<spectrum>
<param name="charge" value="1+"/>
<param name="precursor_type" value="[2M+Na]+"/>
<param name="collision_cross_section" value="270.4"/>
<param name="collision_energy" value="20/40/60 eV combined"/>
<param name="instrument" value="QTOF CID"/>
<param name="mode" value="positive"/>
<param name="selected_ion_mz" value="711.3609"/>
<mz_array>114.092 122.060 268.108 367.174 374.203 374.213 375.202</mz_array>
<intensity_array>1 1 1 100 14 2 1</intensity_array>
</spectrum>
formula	C18H24N4O3
rdbe	9
smiles	Cc1cccc(NC(=O)CN(C)C(=O)c2cc(CN(C)C)on2)c1C
name	2-(1-{5-[(dimethylamino)methyl]-1,2-oxazol-3-yl}-N-methylformamido)-N-(2,3-dimethylphenyl)acetamide
